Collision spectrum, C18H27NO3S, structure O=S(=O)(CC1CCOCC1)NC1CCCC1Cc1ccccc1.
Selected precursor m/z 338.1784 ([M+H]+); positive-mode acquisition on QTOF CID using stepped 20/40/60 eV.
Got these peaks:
- 79.0547 (3.2) = C6H7+
- 81.0701 (15.2) = C6H9+
- 91.0545 (100.0) = C7H7+
- 99.0807 (2.5) = C6H11O+
- 117.0700 (6.8) = C9H9+
- 159.1171 (28.2) = C12H15+
- 163.0427 (37.0) = C6H11O3S+
- 165.0392 (2.3)
- 180.0688 (2.3) = C6H14NO3S+
- 338.1779 (5.1) = C18H28NO3S+
